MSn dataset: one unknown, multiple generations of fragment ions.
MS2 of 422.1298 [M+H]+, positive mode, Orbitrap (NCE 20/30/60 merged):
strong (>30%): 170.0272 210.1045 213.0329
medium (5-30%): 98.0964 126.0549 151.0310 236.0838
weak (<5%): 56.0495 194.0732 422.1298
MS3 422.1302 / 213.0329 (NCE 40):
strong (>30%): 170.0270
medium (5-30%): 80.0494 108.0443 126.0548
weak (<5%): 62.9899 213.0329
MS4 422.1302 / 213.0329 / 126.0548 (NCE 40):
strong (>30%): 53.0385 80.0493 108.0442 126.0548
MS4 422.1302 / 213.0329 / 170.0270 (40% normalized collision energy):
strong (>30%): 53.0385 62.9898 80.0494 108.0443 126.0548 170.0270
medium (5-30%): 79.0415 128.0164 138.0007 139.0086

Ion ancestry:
C20H25ClN3O3S+, minus C12H16ClN gives C8H9N2O3S+, minus CHNO gives C7H8NO2S+
Molecular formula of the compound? C20H24ClN3O3S. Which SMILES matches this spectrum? CC1(c2ccc(Cl)cc2)CCN(C(=O)NCc2ncccc2S(C)(=O)=O)CC1. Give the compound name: 4-(4-chlorophenyl)-N-[(3-methanesulfonylpyridin-2-yl)methyl]-4-methylpiperidine-1-carboxamide.
